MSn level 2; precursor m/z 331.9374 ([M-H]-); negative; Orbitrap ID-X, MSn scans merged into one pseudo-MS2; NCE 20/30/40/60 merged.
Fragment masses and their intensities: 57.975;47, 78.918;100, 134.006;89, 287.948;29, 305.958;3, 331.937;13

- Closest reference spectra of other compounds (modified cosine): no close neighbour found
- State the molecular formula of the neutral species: C14H8BrNO2S
- Exercise: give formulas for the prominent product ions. 287.948 C13H7BrNS-; 134.006 C7H4NS-; 78.918 Br-
- Identify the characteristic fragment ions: 78.918 = bromide
- Molecule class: Benzothiazoles
- Substructures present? carboxylic acid; benzene ring; thiazole; aryl bromide
- Proposed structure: s1c(-c2ccccc2Br)nc2ccc(C(=O)O)cc12
